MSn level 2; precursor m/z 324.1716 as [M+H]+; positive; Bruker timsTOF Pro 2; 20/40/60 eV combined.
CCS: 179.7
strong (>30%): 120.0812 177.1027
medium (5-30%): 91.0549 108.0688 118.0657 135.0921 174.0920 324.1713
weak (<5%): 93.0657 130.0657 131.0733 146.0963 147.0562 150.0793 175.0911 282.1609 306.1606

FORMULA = C19H21N3O2
SMILES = CC(=O)Nc1cccc(NC2CCN(c3ccc(C)cc3)C2=O)c1
